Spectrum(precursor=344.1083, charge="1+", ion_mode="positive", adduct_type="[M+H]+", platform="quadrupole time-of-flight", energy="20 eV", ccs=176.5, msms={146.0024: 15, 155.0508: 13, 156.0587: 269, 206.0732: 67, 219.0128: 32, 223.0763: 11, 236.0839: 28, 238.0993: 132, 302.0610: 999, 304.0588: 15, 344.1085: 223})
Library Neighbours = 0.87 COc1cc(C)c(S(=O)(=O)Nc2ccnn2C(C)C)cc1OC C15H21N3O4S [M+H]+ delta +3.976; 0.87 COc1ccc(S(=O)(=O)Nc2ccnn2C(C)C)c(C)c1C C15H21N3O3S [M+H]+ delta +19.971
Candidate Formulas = C15H14FN7S (-1.5 ppm), C14H18FN3O4S (+2.4 ppm), C16H19ClFNO4 (+6.9 ppm), C10H20ClFN5O3P (+9.9 ppm); 76 CHNOPSFCl formulas within 10 ppm
Formula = C14H18FN3O4S
Smiles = COc1cc(F)c(S(=O)(=O)Nc2ccnn2C(C)C)cc1OC
Name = 2-fluoro-4,5-dimethoxy-N-[1-(propan-2-yl)-1H-pyrazol-5-yl]benzene-1-sulfonamide
